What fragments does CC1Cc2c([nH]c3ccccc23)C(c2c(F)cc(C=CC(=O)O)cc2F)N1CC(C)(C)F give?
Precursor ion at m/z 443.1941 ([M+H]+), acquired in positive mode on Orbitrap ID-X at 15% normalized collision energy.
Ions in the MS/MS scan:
326.0997 | 7; 118.1026 | 100; 98.0963 | 9
